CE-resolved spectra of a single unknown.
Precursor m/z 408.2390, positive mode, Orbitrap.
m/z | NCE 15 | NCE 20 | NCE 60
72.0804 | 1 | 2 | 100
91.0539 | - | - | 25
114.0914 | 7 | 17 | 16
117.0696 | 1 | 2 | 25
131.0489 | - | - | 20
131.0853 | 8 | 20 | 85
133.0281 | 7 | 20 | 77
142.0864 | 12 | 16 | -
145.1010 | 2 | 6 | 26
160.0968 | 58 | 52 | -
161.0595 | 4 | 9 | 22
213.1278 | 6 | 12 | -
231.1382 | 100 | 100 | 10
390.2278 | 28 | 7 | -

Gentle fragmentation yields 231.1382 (C15H19O2+) as the main ion, while stronger fragmentation makes 72.0804 (C4H10N+) the main ion.
ADDUCT	[M+H]+
FRAGMENTS	390.2278 C22H32NO5+, 231.1382 C15H19O2+, 213.1278 C15H17O+, 161.0595 C10H9O2+, 160.0968 C7H14NO3+, 145.1010 C11H13+, 142.0864 C7H12NO2+, 133.0281 C8H5O2+
FORMULA	C22H33NO6
NAME	Berkedrimane B
SMILES	C1CC(C)(C)C2CC=C3C(=O)OCC3(O)C2(C)C1OC(=O)C(NC(C)=O)C(C)C
